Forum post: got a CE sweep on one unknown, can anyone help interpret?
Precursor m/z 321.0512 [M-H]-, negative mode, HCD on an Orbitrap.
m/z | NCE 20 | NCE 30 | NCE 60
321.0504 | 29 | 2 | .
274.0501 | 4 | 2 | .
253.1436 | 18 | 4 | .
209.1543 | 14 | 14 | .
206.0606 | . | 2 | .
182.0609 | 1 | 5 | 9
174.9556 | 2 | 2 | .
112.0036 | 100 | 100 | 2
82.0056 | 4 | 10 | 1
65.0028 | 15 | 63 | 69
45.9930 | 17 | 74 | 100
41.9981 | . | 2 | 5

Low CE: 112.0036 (C4H2NO3-) most intense. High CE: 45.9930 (NO2-) most intense.
1. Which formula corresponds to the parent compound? C17H10N2O5
2. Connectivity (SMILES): O=C(Nc1ccc2c(c1)oc1ccccc12)c1ccc([N+](=O)[O-])o1
